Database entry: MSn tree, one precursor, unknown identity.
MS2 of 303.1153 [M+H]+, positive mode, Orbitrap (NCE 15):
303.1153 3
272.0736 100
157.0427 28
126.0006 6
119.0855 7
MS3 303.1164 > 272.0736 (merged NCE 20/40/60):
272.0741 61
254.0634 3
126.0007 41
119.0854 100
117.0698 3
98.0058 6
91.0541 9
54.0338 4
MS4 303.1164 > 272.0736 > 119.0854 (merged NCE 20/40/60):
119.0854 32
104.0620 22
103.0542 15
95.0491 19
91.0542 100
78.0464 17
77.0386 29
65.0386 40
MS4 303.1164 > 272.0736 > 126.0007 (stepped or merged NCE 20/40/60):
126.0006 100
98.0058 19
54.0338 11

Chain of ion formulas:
C16H19N2O2S+ -(CH5N)-> C15H14NO2S+ -(C6H3NO2S)-> C9H11+
C16H19N2O2S+ -(CH5N)-> C15H14NO2S+ -(C10H10O)-> C5H4NOS+
{"formula": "C16H18N2O2S", "smiles": "CNC(=O)c1ccsc1NC(=O)Cc1ccc(C)cc1C"}
